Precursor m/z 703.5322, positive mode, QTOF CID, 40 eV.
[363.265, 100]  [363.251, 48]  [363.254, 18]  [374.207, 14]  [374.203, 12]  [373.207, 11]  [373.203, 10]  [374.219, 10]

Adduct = [2M+Na]+
Neutral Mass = 340.2726
Formula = C19H36N2O3
